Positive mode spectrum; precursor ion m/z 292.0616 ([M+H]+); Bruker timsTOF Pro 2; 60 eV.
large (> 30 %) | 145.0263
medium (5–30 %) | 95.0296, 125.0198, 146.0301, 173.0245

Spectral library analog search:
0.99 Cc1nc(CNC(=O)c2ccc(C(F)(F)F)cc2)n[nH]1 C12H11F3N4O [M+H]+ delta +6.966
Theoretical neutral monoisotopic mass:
291.0541
Write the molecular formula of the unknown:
C12H12F3NO2S
Assign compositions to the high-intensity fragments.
145.0263 C7H4F3+, 125.0198 C7H3F2+
Please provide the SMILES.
O=C(c1ccc(C(F)(F)F)cc1)N1CCS(=O)CC1
